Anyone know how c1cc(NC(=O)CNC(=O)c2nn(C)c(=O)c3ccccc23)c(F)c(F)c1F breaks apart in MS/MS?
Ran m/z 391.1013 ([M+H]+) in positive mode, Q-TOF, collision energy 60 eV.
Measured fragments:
strong (>30%): 130.029 [C8H4NO+] 102.034
medium (5-30%): 159.055 [C9H7N2O+] 90.034 131.062 160.037 [C7H5F3N+] 216.076 [C11H10N3O2+]
weak (<5%): 148.036 [C6H5F3N+] 187.051 143.060 [C9H7N2+] 104.049 116.049 145.025 131.056
Collision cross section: 195.2
